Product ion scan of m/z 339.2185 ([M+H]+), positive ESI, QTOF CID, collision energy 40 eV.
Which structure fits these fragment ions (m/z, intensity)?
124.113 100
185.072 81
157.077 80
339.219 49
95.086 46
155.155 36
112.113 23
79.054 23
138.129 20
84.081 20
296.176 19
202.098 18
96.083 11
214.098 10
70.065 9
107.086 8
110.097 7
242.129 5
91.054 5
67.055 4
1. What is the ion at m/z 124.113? C8H14N+
2. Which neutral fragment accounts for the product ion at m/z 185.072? C9H18N2
3. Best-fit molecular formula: C20H26N4O
4. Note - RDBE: 10
5. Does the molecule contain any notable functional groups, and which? amide, tertiary amine, benzene ring, pyrrolidine, pyrazole
6. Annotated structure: CN1CCCC1C1CCCN1C(=O)Cc1ccc(-n2cccn2)cc1
